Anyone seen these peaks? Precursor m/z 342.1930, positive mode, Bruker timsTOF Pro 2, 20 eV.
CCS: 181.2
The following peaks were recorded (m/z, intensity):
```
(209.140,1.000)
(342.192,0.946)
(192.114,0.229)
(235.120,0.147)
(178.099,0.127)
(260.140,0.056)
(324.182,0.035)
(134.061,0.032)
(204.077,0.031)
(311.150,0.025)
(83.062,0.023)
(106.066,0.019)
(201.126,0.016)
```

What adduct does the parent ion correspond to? [M+H]+. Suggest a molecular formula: C18H23N5O2. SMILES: CN1C(=O)CCC(NC(=O)c2[nH]ccc2C2CC2)C1c1nccn1C. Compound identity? 3-cyclopropyl-N-[(2R,3R)-1-methyl-2-(1-methyl-1H-imidazol-2-yl)-6-oxopiperidin-3-yl]-1H-pyrrole-2-carboxamide.
